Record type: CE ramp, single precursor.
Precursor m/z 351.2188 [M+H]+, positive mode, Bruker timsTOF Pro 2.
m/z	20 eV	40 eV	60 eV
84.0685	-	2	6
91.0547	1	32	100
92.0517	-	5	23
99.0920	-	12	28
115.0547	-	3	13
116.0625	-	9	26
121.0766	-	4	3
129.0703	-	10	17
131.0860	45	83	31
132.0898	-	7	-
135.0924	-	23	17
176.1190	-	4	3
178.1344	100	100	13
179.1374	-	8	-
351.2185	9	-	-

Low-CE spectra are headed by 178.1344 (C10H16N3+); high-CE spectra are headed by 91.0547 (C7H7+).
Q: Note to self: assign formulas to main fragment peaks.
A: 178.1344 C10H16N3+, 135.0924 C8H11N2+, 131.0860 C10H11+, 129.0703 C10H9+, 116.0625 C9H8+, 115.0547 C9H7+, 99.0920 C5H11N2+, 92.0517 C6H6N+
Q: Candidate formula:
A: C21H26N4O
Q: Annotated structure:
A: O=C(NC(c1ccccc1)C1CC1)N1CCN(Cc2ccccn2)CC1
